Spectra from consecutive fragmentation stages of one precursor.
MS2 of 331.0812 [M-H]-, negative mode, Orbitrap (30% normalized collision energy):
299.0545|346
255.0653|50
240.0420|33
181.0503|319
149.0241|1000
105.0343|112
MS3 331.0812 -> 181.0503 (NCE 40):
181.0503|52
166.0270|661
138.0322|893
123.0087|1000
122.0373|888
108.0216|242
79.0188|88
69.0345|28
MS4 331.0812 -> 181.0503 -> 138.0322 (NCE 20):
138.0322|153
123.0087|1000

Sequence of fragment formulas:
C17H15O7- -(C8H6O3)-> C9H9O4- -(C2H3O)-> C7H6O3-
FORMULA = C17H16O7
NP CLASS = Polyketides / Aromatic polyketides
SMILES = c1(C(=O)c2c(O)cc(C)cc2O)c(OC)cc(O)cc1C(=O)OC
NAME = Sulochrin
